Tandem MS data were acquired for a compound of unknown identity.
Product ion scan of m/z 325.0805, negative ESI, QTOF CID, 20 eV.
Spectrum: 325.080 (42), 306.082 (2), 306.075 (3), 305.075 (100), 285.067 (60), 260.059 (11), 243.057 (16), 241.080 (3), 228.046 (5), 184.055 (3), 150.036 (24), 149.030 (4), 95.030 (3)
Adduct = [M-H]-
Formula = C15H13F3N2O3
Smiles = c1cc(C(=O)Nc2ccc(F)cc2OCC(F)F)cn(C)c1=O
